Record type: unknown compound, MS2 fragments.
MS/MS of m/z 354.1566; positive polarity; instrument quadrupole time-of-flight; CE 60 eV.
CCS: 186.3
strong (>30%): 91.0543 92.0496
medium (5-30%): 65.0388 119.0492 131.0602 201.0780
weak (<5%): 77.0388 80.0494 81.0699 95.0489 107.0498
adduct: [M+H]+
precursor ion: C18H20N5O3+
formula: C18H19N5O3
rdbe: 12
smiles: O=C(Nc1ccn(Cc2ccccn2)n1)NC(CO)c1cccc(O)c1
